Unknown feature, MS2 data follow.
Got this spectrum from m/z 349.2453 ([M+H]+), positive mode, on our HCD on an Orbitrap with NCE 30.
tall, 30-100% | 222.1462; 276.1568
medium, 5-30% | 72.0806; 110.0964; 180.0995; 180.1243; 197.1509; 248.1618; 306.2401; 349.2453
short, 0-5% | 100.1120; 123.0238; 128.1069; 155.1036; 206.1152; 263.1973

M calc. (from [M+H]+): 349.2453 - 1.0073 = 348.2380 Da
For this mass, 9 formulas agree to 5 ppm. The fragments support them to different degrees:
C16H36N4S2 -0.3 ppm, 85%
C21H30F2N2 +0.9 ppm, 54%
C16H28N8O -1.7 ppm, 99%
C18H31F3N2O -2.4 ppm, 96%
C16H28N8O explains m/z 180.1243 as C8H14N5+, a fragment for which C18H31F3N2O has no subformula.
Selected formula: C16H28N8O (error -1.7 ppm, RDBE 7).
With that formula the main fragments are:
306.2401 C15H28N7+, loss of isocyanic acid (CHNO)
276.1568 C12H18N7O+, loss of diethylamine (C4H11N)
248.1618 C11H18N7+, loss of C5H11NO
222.1462 C9H16N7+, loss of C7H13NO
197.1509 C8H17N6+, loss of C8H12N2O
180.0995 C6H10N7+, loss of C10H19NO
72.0806 C4H10N+, loss of C12H19N7O
Confirmed: CCNc1nc(NC(C)C)nc(N(C#N)C(C)C(=O)N(CC)CC)n1 (C16H28N8O).
